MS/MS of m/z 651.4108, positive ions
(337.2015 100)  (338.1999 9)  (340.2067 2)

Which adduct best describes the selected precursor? [2M+Na]+. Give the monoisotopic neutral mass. 314.2107. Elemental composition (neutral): C18H26N4O. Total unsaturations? 8. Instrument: Bruker timsTOF Pro 2. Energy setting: 20 eV. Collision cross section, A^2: 269.8.
